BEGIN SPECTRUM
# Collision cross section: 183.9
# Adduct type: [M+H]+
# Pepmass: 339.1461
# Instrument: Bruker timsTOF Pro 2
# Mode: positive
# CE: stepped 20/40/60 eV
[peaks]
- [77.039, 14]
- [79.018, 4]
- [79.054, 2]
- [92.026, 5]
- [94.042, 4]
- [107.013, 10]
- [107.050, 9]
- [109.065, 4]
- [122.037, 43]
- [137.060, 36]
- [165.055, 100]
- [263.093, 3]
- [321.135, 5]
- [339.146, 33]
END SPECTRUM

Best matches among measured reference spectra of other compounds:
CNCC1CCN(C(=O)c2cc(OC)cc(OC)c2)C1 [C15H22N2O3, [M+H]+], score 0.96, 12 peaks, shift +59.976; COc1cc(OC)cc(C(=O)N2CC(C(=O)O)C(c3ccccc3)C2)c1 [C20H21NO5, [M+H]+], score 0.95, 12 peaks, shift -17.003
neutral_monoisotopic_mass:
338.1379
So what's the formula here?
C18H18N4O3
Assigned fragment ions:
321.135 C18H17N4O2+, 165.055 C9H9O3+, 137.060 C8H9O2+, 107.050 C7H7O+, 77.039 C6H5+
Key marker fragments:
77.039 = phenyl
Detected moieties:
amide; methoxy; benzene ring
What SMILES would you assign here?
COc1cc(OC)cc(C(=O)Nc2ccccc2-c2nncn2C)c1
